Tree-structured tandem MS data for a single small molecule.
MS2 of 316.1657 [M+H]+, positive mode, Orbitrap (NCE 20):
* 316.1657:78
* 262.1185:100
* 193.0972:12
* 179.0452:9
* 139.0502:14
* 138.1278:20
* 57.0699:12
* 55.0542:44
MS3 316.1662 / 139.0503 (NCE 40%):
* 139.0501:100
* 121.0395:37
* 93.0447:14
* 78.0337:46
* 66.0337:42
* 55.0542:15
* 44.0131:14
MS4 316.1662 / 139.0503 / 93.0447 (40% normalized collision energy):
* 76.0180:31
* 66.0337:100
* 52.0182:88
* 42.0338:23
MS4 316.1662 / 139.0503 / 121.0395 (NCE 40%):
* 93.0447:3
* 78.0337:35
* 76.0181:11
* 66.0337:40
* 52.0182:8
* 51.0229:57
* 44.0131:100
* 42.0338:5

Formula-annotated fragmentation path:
C17H22N3O3+, minus C11H15NO gives C6H7N2O2+, minus CH2O2 gives C5H5N2+
C17H22N3O3+, minus C11H15NO gives C6H7N2O2+, minus H2O gives C6H5N2O+
Identify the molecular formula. C17H21N3O3. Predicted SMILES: CC(C)(C)c1cc(NC(=O)c2ccnc(OCC3CC3)c2)on1.
